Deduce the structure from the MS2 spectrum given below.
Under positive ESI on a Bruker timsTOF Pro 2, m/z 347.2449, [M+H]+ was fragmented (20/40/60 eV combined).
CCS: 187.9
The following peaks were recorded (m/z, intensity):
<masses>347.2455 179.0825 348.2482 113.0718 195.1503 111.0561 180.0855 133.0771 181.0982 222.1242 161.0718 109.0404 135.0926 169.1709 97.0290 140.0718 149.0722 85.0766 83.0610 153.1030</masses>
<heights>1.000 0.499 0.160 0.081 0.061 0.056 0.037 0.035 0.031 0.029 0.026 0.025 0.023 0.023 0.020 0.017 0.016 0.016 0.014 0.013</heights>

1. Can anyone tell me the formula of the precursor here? C19H31N4O2+
2. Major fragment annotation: 195.1503 C11H19N2O+, 181.0982 C9H13N2O2+, 179.0825 C9H11N2O2+, 133.0771 C8H9N2+, 113.0718 C5H9N2O+, 111.0561 C5H7N2O+
3. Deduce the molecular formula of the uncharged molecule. C19H30N4O2
4. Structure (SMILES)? Cn1ccnc1C1OCCC1C(=O)N1CCN(C2CCCCC2)CC1
